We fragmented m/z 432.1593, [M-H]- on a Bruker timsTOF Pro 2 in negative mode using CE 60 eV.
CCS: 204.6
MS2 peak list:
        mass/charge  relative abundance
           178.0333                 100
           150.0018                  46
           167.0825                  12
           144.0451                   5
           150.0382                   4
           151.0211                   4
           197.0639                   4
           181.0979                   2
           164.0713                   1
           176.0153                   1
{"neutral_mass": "433.1671", "precursor_ion": "C21H26N3O5S-", "fragments": "178.0333 C9H8NOS-, 167.0825 C8H11N2O2-, 150.0018 C7H4NOS-", "formula": "C21H27N3O5S", "groups": "ester, amide, imide, urea, thiophene", "smiles": "CCOC(=O)c1c(NC(=O)CN2C(=O)NC3(CCCCC3)C2=O)sc2c1CCCC2"}
